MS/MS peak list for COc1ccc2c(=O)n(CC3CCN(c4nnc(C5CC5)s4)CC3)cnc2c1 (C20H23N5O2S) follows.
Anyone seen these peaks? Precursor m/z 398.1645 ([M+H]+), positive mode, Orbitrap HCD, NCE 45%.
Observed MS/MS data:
> 30 % at m/z 222.1060 [C11H16N3S+].
5–30 % at m/z 154.0432 [C6H8N3S+], 125.0168 [C5H5N2S+].
≤ 5 % at m/z 162.0549, 177.0659 [C9H9N2O2+], 398.1641 [C20H24N5O2S+], 168.0590 [C7H10N3S+], 194.0747 [C9H12N3S+].
